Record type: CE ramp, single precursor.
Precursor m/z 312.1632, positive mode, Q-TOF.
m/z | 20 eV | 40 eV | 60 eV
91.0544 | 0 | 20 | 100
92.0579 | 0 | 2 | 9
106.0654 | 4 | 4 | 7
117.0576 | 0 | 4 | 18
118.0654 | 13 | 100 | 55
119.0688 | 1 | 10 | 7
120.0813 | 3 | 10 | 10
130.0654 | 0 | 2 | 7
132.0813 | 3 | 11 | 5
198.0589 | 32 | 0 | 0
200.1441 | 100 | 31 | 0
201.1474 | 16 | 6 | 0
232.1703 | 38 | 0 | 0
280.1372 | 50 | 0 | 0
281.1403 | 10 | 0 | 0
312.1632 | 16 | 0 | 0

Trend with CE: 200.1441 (C14H18N+) dominant early, 91.0544 (C7H7+) dominant late.
adduct: [M+H]+
fragments: 280.1372 C15H22NO2S+; 232.1703 C15H22NO+; 200.1441 C14H18N+; 198.0589 C9H12NO2S+; 132.0813 C9H10N+; 118.0654 C8H8N+; 117.0576 C8H7N+; 91.0544 C7H7+
formula: C16H25NO3S
smiles: COC(CNc1ccccc1CS(C)(=O)=O)C1CCCC1
